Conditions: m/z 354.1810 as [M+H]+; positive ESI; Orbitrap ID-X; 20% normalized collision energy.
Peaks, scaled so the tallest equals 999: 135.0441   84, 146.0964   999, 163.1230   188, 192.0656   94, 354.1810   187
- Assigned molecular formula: C20H23N3O3
- Inferred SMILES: COc1ccccc1C(=O)NCC(=O)NC1CN(C)Cc2ccccc21
